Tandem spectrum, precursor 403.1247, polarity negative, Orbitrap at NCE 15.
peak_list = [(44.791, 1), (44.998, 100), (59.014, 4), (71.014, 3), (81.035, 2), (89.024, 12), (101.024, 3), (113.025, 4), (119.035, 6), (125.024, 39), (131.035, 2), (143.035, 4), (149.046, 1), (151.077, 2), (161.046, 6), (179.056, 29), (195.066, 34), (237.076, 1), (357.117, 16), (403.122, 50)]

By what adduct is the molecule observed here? [M+HCOO]-
Possible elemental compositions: C16H22O9 (+0.3 ppm), C11H19N8O4P (-0.5 ppm), C13H14F4N8 (-3.5 ppm); 45 CHNOPSFCl formulas within 5 ppm
Proposed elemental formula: C16H22O9
Which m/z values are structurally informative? 113.025 = hexuronic-acid or hexose ring fragment; 59.014 = acetate or sugar cross-ring ion
What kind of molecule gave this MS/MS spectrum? Organic oxygen compounds > Organooxygen compounds > Carbohydrates and carbohydrate conjugates
Which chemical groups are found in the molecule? lactone, alcohol, glycoside
What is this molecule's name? Sweroside
Write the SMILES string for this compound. C=CC1C(OC2OC(CO)C(O)C(O)C2O)OC=C2C(=O)OCCC21
Organism(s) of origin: Swertia japonica, Lonicera japonica, Gentiana lutea, Swertia punicea, among others
